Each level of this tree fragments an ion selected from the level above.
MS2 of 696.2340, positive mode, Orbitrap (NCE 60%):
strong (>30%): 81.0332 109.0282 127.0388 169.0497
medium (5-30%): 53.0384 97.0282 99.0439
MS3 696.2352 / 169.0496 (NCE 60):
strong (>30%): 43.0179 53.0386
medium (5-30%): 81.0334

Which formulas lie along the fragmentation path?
C28H42NO19+, minus C20H33NO15 gives C8H9O4+
What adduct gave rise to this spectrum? [M+NH4]+. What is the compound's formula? C28H38O19. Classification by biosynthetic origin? Carbohydrates; Saccharides; Disaccharides. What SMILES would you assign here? CC(=O)OCC1OC(OC2(COC(C)=O)OC(COC(C)=O)C(OC(C)=O)C2OC(C)=O)C(OC(C)=O)C(OC(C)=O)C1OC(C)=O. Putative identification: Sucrose octaacetate. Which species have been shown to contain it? Planchonella vitiensis.
